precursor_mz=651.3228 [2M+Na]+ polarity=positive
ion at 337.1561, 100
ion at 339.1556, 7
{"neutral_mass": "314.1664", "formula": "C15H26N2O3S", "instrument": "Bruker timsTOF Pro 2", "collision_energy": "20 eV", "ccs": "257.8"}
